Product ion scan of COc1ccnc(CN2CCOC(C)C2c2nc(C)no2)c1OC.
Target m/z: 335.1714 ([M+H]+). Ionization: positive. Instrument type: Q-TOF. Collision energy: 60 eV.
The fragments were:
**above 30% of base peak** 84.046 [C4H6NO+], 92.051 [C6H6N+], 99.069, 138.056 [C7H8NO2+]
**5-30%** 98.061 [C5H8NO+], 110.061 [C6H8NO+], 112.077 [C6H10NO+], 122.061 [C7H8NO+], 136.040 [C7H6NO2+], 152.072 [C8H10NO2+], 154.087 [C8H12NO2+]
